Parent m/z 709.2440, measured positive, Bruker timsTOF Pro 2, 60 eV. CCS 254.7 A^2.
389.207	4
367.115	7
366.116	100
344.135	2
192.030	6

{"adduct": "[2M+Na]+", "formula": "C17H18FN5S", "smiles": "CCc1nnc2n1CCN(Cc1csc(-c3ccccc3F)n1)C2"}
